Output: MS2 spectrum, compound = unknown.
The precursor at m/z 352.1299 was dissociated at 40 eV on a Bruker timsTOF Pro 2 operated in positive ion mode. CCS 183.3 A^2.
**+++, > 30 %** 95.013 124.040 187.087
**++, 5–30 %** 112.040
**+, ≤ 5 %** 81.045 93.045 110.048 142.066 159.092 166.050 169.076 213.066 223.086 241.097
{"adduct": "[M+H]+", "neutral_mass": "351.1219", "precursor_ion": "C19H18N3O4+", "fragments": "187.087 C11H11N2O+; 169.076 C11H9N2+; 124.040 C6H6NO2+; 112.040 C5H6NO2+; 95.013 C5H3O2+", "formula": "C19H17N3O4", "rdbe": "13", "groups": "amide; benzene ring; pyridine; furan", "smiles": "O=C(CCNC(=O)c1ccco1)Nc1cccnc1Oc1ccccc1"}
